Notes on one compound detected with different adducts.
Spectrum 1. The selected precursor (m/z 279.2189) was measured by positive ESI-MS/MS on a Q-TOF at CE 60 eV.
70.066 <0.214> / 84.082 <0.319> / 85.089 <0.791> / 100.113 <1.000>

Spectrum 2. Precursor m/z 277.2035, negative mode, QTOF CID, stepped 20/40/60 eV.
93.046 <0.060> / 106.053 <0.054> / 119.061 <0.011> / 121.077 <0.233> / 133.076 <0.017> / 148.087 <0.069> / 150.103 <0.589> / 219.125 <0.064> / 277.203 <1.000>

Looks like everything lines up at 278.2116 from 279.2189 as [M+H]+, 278.2108 from 277.2035 as [M-H]- neutral.
{"formula": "C15H26N4O", "fragments": "from the [M+H]+ precursor, 100.113 C6H14N+, 85.089 C5H11N+, 84.082 C5H10N+, 70.066 C4H8N+", "smiles": "CC(C)C(C(=O)N1CCC(c2c[nH]cn2)CC1)N(C)C"}
